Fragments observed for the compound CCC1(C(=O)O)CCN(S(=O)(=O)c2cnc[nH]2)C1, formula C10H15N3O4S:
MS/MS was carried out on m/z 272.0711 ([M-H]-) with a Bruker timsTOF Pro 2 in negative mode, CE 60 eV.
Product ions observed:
66.022|8%, 66.023|8%, 66.025|4%, 67.030|44%, 77.966|100%, 82.017|86%, 129.984|17%, 129.989|2%, 146.002|19%
CCS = 153.3
